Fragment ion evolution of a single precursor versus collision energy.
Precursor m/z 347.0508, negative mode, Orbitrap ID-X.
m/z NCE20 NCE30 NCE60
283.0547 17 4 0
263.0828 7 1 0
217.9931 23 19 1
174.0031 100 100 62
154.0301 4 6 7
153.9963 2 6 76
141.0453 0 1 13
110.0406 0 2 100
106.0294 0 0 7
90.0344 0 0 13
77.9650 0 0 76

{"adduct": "[M-H]-", "formula": "C16H13FN2O4S", "smiles": "O=C(O)c1ccc(S(=O)(=O)NCc2cc3ccccc3[nH]2)c(F)c1"}
